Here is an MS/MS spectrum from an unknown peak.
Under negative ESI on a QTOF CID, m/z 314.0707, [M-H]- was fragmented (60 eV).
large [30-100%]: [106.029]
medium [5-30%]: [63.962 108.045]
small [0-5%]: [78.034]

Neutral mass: 315.0777
What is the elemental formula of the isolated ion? C13H16NO6S-
Main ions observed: 108.045 C6H6NO-, 106.029 C6H4NO-, 63.962 O2S-
What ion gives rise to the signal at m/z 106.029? C6H4NO-
Q: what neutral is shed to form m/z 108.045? C7H10O5S
Suggest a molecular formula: C13H17NO6S
Degree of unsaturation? 6
Functional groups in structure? carboxylic acid, phenol, aniline nitrogen, sulfonamide, benzene ring
Compound: 3-hydroxy-4-[(oxan-2-yl)methanesulfonamido]benzoic acid
Deduced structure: c1(C(=O)O)ccc(NS(=O)(=O)CC2CCCCO2)c(O)c1
